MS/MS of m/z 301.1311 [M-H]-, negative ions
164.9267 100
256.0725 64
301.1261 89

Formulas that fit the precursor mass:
C8H24ClN6O2P (-1.0 ppm), C15H18N4O3 (+1.6 ppm), C14H23ClN2O3 (-4.4 ppm); 16 CHNOPSFCl formulas within 5 ppm
Molecular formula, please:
C15H18N4O3
Ring/double-bond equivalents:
9
Proposed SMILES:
c1cc(C(=O)N2CCCC2C(=O)N(C)C)c2[nH]c(=O)[nH]c2c1
Instrument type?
Orbitrap ID-X
Collision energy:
stepped or merged NCE 20/30/60
